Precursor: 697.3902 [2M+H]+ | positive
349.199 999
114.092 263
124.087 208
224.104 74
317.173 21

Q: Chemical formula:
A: C16H24N6O3
Q: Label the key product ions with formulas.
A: 349.199 C16H25N6O3+, 224.104 C10H14N3O3+, 124.087 C6H10N3+, 114.092 C6H12NO+
Q: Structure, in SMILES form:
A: CCn1nc(C)c(CNC(=O)c2coc(CN3CCC(OC)C3)n2)n1
Q: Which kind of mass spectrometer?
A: Bruker timsTOF Pro 2
Q: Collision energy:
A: 40 eV
Q: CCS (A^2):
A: 248.6
